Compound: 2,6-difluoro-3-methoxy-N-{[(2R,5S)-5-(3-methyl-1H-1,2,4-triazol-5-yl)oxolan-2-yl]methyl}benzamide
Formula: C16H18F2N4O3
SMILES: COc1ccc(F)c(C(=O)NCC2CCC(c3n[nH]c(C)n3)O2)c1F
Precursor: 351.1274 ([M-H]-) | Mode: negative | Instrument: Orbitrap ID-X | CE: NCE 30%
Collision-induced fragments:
strong (>30%): 41.9981 [CNO-] 143.0312 [C7H5F2O-] 207.0888 [C9H11N4O2-]
medium (5-30%): 122.0721 [C6H8N3-]
weak (<5%): 123.0249 [C7H4FO-] 128.0077 163.0989 [C8H11N4-] 351.1292
